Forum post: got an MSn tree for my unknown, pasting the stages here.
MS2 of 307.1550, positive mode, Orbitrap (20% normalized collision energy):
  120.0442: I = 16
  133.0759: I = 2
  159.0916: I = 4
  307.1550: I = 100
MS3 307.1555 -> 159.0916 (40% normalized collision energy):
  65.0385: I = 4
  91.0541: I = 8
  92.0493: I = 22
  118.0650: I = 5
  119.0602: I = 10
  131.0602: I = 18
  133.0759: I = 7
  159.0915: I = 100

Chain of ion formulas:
C18H19N4O+ -(C8H8N2O)-> C10H11N2+
adduct	[M+H]+
formula	C18H18N4O
smiles	Cc1nc2ccccc2n1C1CN(C(=O)Cc2cccnc2)C1
